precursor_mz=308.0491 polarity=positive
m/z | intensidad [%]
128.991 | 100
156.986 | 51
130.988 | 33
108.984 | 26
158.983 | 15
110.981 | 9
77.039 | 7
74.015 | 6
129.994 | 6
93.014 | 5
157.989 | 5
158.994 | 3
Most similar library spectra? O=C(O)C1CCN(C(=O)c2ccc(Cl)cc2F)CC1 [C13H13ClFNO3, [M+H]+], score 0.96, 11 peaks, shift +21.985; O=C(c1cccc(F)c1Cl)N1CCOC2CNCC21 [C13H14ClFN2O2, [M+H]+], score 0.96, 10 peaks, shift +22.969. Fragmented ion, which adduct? [M+H]+. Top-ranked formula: C15H11ClFNO3. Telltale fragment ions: 77.039 = phenyl. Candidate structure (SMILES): COC(=O)c1ccc(NC(=O)c2cc(Cl)ccc2F)cc1. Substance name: methyl 4-(5-chloro-2-fluorobenzamido)benzoate. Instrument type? Bruker timsTOF Pro 2. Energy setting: 60 eV. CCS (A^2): 169.8.
